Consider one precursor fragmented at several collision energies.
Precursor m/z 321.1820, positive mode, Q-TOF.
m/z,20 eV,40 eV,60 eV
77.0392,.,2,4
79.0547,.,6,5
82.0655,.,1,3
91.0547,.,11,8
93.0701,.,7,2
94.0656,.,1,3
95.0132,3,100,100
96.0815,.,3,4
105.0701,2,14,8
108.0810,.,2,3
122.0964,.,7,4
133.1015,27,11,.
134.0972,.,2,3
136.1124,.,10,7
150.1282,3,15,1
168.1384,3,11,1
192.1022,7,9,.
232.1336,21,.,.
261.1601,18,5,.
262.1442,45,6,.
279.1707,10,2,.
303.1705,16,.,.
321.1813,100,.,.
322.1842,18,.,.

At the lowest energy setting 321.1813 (C17H25N2O4+) is the base peak; at the highest, 95.0132 (C5H3O2+) is.
Adduct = [M+H]+
Formula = C17H24N2O4
Smiles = CC(=O)NC1CCOC(C2CCCCN2C(=O)c2ccco2)C1
